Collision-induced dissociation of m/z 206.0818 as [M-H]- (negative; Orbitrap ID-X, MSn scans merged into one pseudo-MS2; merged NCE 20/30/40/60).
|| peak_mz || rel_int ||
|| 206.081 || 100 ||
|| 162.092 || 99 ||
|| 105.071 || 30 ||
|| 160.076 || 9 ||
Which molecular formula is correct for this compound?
C11H13NO3
Name:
3,4-Dimethylhippuric acid
Report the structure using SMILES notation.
Cc1ccc(C(=O)NCC(=O)O)cc1C
